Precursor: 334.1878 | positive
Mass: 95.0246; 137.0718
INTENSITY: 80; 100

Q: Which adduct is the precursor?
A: [M+H]+
Q: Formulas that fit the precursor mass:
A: C16H23N5O3 (+1.3 ppm), C12H27F3N3O2P (+3.7 ppm), C15H27NO7 (+5.3 ppm), C14H20FN9 (-6.1 ppm); 22 CHNOPSFCl formulas within 10 ppm
Q: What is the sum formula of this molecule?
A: C16H23N5O3
Q: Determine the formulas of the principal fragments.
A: 137.0718 C7H9N2O+; 95.0246 C4H3N2O+
Q: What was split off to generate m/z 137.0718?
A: C9H15N3O2
Q: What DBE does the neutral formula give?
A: 8
Q: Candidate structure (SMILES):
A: O=C(c1cnn(CCC)c1)N1CCOCC1c1nnc(C(C)C)o1
Q: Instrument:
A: Bruker timsTOF Pro 2
Q: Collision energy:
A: 40 eV
Q: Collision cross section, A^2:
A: 183.3
